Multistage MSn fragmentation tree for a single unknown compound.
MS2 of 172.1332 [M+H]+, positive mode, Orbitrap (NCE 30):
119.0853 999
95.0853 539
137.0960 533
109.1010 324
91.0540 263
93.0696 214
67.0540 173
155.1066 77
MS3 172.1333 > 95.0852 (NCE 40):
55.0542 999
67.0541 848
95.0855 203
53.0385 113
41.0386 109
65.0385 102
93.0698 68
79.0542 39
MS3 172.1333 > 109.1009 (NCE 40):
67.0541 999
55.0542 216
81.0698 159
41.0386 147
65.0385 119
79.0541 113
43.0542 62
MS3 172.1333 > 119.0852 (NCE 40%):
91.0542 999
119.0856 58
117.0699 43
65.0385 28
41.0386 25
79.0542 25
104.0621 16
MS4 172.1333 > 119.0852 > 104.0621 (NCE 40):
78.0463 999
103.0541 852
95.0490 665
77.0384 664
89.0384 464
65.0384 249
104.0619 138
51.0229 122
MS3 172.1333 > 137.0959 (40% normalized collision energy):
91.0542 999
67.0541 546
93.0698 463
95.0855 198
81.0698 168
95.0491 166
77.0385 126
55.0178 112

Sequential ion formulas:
C9H18NO2+ -(C2H7NO2)-> C7H11+
C9H18NO2+ -(CH5NO2)-> C8H13+
C9H18NO2+ -(H7NO2)-> C9H11+ -(CH3)-> C8H8+
C9H18NO2+ -(H5NO)-> C9H13O+
MolecularFormula: C9H17NO2
Top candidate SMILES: NC1CCCCC1CCC(=O)O
